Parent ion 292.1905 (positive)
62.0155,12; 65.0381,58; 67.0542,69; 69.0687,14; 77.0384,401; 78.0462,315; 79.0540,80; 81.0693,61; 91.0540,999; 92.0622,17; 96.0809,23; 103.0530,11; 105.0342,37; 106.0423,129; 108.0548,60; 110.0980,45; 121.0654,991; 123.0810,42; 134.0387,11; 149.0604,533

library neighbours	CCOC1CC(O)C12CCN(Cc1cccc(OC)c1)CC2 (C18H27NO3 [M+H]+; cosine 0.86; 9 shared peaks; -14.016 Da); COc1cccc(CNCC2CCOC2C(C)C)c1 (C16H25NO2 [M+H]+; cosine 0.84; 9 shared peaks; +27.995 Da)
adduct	[M+H]+
neutral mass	291.1834
candidate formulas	C17H25NO3 (-0.8 ppm), C10H22FN7O2 (+4.5 ppm), C14H26FNO4 (-4.7 ppm), C15H24F3NO (+7.6 ppm); 10 CHNOPSFCl formulas within 10 ppm
formula	C17H25NO3
precursor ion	C17H26NO3+
groups	amide, alcohol, methoxy, benzene ring
smiles	COc1ccc(C(=O)NCC2(O)CCCCCC2)c(C)c1
name	N-[(1-hydroxycycloheptyl)methyl]-4-methoxy-2-methylbenzamide
instrument	Bruker timsTOF Pro 2
collision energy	60 eV
ccs	172.8
